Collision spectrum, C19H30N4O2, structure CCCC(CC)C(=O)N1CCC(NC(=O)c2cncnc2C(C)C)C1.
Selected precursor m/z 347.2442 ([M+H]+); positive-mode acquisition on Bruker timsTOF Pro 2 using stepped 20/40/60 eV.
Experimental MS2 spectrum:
70.066 4 C4H8N+
85.102 21 C6H13+
87.092 2 C4H11N2+
104.050 3 C7H6N+
113.096 3 C7H13O+
121.076 3 C7H9N2+
131.061 6 C8H7N2+
136.026 3
149.071 30 C8H9N2O+
177.052 14
194.079 10
235.156 100 C12H19N4O+
347.245 29 C19H31N4O2+
CCS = 189.6
